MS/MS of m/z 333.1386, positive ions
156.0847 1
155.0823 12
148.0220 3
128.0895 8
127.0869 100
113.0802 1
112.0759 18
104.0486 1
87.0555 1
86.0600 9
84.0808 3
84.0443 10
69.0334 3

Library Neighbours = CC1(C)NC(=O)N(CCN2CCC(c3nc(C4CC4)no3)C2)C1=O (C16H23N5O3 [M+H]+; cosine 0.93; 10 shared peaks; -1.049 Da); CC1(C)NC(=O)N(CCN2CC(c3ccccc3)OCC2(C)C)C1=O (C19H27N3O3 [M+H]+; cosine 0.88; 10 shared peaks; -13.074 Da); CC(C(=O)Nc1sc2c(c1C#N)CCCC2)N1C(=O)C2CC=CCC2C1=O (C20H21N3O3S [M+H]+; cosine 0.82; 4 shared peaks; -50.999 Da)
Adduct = [M+H]+
Formula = C16H20N4O2S
Groups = imide, tertiary amine, urea, benzene ring, thiazole
Smiles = CN(CCN1C(=O)NC(C)(C)C1=O)Cc1nc2ccccc2s1
Instrument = Bruker timsTOF Pro 2
Collision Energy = 60 eV
Ccs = 175.9
